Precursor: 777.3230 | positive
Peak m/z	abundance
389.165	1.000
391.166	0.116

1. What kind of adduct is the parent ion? [2M+H]+
2. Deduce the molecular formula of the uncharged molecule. C19H24N4O3S
3. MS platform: Bruker timsTOF Pro 2
4. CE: stepped 20/40/60 eV
5. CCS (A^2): 261.9
